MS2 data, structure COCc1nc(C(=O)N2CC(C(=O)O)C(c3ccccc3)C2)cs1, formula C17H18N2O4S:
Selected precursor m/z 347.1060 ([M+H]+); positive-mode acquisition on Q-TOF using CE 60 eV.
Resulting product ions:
70.996 / 9
98.006 / 38 "C4H4NS+"
117.070 / 11 "C9H9+"
127.055 / 13 "C10H7+"
129.070 / 9 "C10H9+"
138.001 / 10 "C6H4NOS+"
144.081 / 18 "C10H10N+"
156.012 / 100 "C6H6NO2S+"
CCS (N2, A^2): 182.4
